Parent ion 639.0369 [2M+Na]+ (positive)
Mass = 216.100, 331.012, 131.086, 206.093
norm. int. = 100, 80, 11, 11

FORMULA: C13H10Cl2N4O
INSTRUMENT: Bruker timsTOF Pro 2
COLLISION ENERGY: 60 eV
CCS: 234.7
